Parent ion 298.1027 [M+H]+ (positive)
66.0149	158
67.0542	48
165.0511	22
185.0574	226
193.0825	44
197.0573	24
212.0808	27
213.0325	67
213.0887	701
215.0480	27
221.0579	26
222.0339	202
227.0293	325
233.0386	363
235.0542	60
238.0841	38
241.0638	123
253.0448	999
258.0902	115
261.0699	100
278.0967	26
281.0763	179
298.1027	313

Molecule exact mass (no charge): 297.0952. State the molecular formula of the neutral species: C13H13F6N. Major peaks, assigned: 253.0448 C11H7F6+, 233.0386 C11H6F5+, 213.0887 C12H12F3+. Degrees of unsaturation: 5. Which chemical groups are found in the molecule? secondary amine; benzene ring; piperidine; trifluoromethyl. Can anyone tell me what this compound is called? (2S)-2-[3,5-bis(trifluoromethyl)phenyl]piperidine. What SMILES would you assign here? FC(F)(F)c1cc(C2CCCCN2)cc(C(F)(F)F)c1. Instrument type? Orbitrap ID-X. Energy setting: NCE 45.
